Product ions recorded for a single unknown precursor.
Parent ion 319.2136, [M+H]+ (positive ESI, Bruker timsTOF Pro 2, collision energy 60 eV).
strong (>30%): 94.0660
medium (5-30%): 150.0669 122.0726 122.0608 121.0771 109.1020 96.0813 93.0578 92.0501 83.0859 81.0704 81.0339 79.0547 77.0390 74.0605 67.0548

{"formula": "C17H26N4O2", "smiles": "O=C(C1CCCc2[nH]nnc21)N1CCOC(C2CCCCC2)C1"}
